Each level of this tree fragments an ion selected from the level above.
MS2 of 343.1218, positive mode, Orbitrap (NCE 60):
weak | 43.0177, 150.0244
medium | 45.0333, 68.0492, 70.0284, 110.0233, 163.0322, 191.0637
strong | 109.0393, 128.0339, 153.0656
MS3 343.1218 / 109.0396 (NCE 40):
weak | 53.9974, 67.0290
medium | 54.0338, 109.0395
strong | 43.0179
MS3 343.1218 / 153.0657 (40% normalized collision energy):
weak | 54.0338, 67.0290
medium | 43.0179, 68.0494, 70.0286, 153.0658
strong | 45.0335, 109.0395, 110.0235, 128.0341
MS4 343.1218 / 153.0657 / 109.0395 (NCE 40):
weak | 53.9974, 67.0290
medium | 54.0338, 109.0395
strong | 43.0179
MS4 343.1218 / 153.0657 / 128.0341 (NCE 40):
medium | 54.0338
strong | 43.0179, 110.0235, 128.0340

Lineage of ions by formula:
C17H19N4O2S+, minus C12H14N2OS gives C5H5N2O+
C17H19N4O2S+, minus C10H10N2S gives C7H9N2O2+, minus C2H4O gives C5H5N2O+
1. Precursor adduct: [M+H]+
2. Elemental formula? C17H18N4O2S
3. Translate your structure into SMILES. Cc1cc(C(=O)NCCn2nc(-c3cccs3)cc2C2CC2)no1
